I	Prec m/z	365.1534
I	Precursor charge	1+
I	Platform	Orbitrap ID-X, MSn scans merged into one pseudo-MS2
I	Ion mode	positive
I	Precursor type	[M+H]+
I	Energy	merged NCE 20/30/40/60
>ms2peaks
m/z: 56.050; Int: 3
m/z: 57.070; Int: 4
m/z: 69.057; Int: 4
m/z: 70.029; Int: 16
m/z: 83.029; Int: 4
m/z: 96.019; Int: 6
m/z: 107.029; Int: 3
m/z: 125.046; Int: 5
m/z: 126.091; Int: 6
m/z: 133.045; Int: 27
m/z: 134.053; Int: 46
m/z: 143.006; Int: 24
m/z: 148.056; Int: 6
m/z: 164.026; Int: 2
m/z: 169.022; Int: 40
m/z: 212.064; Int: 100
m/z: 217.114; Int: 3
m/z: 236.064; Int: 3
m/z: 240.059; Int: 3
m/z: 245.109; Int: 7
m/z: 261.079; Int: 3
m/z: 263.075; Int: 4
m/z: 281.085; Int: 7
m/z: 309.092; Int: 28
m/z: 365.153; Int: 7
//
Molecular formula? C18H22ClFN4O
Contained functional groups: amide, benzene ring, pyrrolidine, aryl fluoride, aryl chloride
What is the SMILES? CC(C)(C)n1cc(C(=O)N2CCCC2Cc2c(F)cccc2Cl)nn1
